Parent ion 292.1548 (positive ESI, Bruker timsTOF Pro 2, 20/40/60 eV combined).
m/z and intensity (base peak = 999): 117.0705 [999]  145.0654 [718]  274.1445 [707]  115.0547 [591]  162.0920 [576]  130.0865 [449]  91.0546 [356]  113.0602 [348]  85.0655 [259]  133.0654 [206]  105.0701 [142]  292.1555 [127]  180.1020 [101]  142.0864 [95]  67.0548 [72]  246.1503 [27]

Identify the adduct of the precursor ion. [M+H]+
Molecular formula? C16H21NO4
Connectivity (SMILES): O=C(O)C(CNC(=O)C1CCCOC1)Cc1ccccc1
